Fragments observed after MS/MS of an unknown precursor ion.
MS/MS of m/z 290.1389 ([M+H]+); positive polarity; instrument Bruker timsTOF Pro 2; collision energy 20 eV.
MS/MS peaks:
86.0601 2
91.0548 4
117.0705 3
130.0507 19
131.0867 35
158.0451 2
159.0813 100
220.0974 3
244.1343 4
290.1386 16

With [M+H]+ as the ion type, we get M = 290.1389 - 1.0073 = 289.1316.
21 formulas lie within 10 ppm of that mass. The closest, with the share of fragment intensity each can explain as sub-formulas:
C16H19NO4 +0.7 ppm, 100%
C10H20N5O3P +4.3 ppm, 100%
C9H16FN7O3 +6.1 ppm, 100%
C14H16FN5O -7.8 ppm, 86%
Parsimony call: C16H19NO4 (+0.7 ppm, RDBE 8) beats C10H20N5O3P, which covers the fragments equally but needs more heteroatom kinds.
Working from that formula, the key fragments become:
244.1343 C15H18NO2+, loss of formic acid (or H2O + CO) (CH2O2)
159.0813 C11H11O+, loss of C5H9NO3
131.0867 C10H11+, loss of C6H9NO4
130.0507 C5H8NO3+, loss of C11H12O
117.0705 C9H9+, loss of C7H11NO4
91.0548 C7H7+, loss of C9H13NO4; benzyl/tropylium
Structural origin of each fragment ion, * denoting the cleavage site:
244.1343 *C1CN(C(=O)C2(Cc3ccccc3)CC2)CCO1
159.0813 *C(=O)C1(Cc2ccccc2)CC1
131.0867 *C1(Cc2ccccc2)CC1
130.0507 *N1CCOC(C(=O)O)C1
Answer: C16H19NO4, O=C(O)C1CN(C(=O)C2(Cc3ccccc3)CC2)CCO1
